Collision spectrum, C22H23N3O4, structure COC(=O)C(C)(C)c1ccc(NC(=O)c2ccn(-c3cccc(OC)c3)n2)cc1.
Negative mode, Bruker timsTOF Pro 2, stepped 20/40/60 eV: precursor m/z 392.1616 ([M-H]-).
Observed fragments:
MAJOR [>30%]:
157.040 [C9H5N2O-], 173.072 [C10H9N2O-], 392.161 [C22H22N3O4-]
MODERATE [5-30%]:
131.039, 158.049 [C9H6N2O-]
Ion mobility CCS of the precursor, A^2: 214.5
